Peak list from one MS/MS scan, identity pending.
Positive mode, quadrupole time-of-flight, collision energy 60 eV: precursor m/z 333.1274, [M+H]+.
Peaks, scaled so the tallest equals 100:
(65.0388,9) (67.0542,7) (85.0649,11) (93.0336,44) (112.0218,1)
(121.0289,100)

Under [M+H]+, neutral M equals 333.1274 - 1.0073 = 332.1201 Da.
Mass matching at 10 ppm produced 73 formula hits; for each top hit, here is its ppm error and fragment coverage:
C10H20N8OS2 -0.1 ppm, 100%
C7H16ClF3N10 +0.4 ppm, 100%
C17H20N2O3S +2.0 ppm, 100%
Coverage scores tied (C17H20N2O3S, C10H20N8OS2); formula set to C17H20N2O3S (+2.0 ppm, RDBE 9).
Breaking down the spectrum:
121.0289 C7H5O2+, loss of C10H16N2OS
93.0336 C6H5O+, loss of C11H16N2O2S
85.0649 C5H9O+, loss of C12H12N2O2S
67.0542 C5H7+, loss of C12H14N2O3S
65.0388 C5H5+, loss of C12H16N2O3S
Fragment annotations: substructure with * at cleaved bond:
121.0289 *Oc1ccc(C(*)=O)cc1
93.0336 *Oc1ccc(*)cc1
85.0649 *CC1CCCO1
So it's O=C(NCCc1cscn1)c1ccc(OCC2CCCO2)cc1, which fits C17H20N2O3S.
